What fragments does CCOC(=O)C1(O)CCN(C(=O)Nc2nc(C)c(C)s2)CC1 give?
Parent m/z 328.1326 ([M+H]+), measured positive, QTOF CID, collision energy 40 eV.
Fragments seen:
dominant [30-100%]: [155.028]
intermediate [5-30%]: [82.066 / 83.050 / 98.024 / 99.045 / 110.061 / 127.076 / 156.103 / 157.024]
minor [0-5%]: [70.029 / 81.034 / 87.027 / 111.045 / 126.055 / 128.017 / 174.113]
